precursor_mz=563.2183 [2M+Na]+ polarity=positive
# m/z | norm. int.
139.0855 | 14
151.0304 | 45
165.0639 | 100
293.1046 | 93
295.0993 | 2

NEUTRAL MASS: 270.1150
FORMULA: C11H18N4O2S
PRECURSOR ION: C22H36N8NaO4S2+
FRAGMENTS: 165.0639 C6H10N2NaO2+, 151.0304 C5H8N2NaS+
SMILES: Cc1nc(NC(=O)NCC(C)(C)C(N)=O)sc1C
INSTRUMENT: Bruker timsTOF Pro 2
COLLISION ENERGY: 40 eV
CCS: 245.2
